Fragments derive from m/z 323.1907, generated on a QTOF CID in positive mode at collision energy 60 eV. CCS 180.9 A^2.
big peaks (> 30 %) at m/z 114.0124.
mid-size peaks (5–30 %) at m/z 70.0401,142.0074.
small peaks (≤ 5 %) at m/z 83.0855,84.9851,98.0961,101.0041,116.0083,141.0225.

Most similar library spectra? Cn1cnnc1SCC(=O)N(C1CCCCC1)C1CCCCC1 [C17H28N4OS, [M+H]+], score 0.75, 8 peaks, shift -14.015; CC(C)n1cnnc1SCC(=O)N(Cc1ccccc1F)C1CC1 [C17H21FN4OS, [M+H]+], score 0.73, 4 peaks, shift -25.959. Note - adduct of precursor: [M+H]+. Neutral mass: 322.1827. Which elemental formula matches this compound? C16H26N4OS. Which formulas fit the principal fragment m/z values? 142.0074 C4H4N3OS+; 114.0124 C3H4N3S+; 70.0401 C2H4N3+. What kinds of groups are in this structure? amide; thioether. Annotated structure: O=C(CSc1nnc[nH]1)N(C1CCCCC1)C1CCCCC1.
